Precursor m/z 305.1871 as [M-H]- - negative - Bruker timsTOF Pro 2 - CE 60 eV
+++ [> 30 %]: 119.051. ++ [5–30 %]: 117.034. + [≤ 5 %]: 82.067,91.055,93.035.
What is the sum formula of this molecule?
C17H26N2O3
Connectivity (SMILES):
CC1CN(C(=O)CCc2ccccc2O)CC(C)N1CCO
